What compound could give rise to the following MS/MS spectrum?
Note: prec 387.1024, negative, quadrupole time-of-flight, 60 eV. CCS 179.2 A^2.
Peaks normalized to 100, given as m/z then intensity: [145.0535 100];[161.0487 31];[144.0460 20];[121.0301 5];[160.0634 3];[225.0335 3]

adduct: [M-H]-
formula: C19H20N2O5S
smiles: O=C1CCc2cc(S(=O)(=O)NCCc3ccc4c(c3)OCCO4)ccc2N1
